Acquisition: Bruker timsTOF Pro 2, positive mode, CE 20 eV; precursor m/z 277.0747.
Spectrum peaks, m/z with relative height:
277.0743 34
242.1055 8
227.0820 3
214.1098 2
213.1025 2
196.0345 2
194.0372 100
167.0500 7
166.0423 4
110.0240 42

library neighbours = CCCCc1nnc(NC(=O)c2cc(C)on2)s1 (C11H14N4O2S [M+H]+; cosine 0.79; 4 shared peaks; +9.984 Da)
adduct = [M+H]+
neutral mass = 276.0666
candidate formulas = C14H13ClN2O2 (+3.1 ppm), C9H18F2O3S2 (+3.2 ppm), C12H9FN4O3 (+5.6 ppm), C9H11ClF2N6 (-10.0 ppm); 44 CHNOPSFCl formulas within 10 ppm
formula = C14H13ClN2O2
fragments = 242.1055 C14H14N2O2+, 227.0820 C13H11N2O2+, 194.0372 C10H9ClNO+, 166.0423 C9H9ClN+, 110.0240 C5H4NO2+
neutral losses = Cl (a chlorine radical) to 242.1055
smiles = Cc1cc(C(=O)N2CCCc3cccc(Cl)c32)no1
name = 8-chloro-1-(5-methyl-1,2-oxazole-3-carbonyl)-1,2,3,4-tetrahydroquinoline
